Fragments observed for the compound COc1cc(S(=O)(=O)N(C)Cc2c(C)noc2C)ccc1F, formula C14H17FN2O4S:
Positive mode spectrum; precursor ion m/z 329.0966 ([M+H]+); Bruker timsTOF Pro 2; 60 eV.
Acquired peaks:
74.0156 [11.7](C6H2+) 75.0232 [17.4](C6H3+) 77.0389 [42.5](C6H5+) 80.0499 [11.1](C5H6N+) 82.0654 [44.9](C5H8N+) 83.0608 [18.1] 95.0295 [100.0](C6H4F+) 97.0453 [12.4](C6H6F+) 97.0767 [28.4](C5H9N2+) 110.0169 [68.5](C6H3FO+) 110.0605 [19.2](C6H8NO+) 112.0762 [30.3](C6H10NO+) 121.0766 [41.3](C7H9N2+) 125.0401 [31.9](C7H6FO+) 125.0715 [11.1](C6H9N2O+) 139.0872 [50.4](C7H11N2O+)
